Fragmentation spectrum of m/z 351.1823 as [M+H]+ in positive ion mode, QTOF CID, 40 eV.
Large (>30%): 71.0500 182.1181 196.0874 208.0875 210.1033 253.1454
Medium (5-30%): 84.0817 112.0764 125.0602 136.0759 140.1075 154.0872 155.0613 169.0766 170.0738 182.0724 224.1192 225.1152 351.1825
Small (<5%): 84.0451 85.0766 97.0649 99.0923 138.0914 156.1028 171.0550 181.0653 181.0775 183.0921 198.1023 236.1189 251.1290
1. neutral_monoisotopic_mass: 350.1743
2. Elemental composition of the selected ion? C20H23N4O2+
3. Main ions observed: 253.1454 C15H17N4+, 210.1033 C13H12N3+, 208.0875 C13H10N3+, 196.0874 C12H10N3+, 182.1181 C10H16NO2+, 182.0724 C11H8N3+, 112.0764 C6H10NO+, 71.0500 C4H7O+
4. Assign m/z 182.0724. C11H8N3+
5. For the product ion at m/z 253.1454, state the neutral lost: C5H6O2
6. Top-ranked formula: C20H22N4O2
7. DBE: 12
8. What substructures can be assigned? amide, aniline nitrogen, nitrile, benzene ring, pyridine
9. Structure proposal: c1nc2ccccc2c(N2CCCN(C(=O)C3CCCO3)CC2)c1C#N
